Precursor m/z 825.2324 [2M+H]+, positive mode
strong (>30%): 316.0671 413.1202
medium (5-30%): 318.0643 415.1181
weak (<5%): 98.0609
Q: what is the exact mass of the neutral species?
412.1125
Elemental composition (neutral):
C21H21ClN4OS
Q: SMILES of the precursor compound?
Cc1ccc(C)c(-n2c(SCC3CCC(=O)N3)nnc2-c2ccccc2Cl)c1
Instrument:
Bruker timsTOF Pro 2
Energy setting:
60 eV
CCS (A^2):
271.5
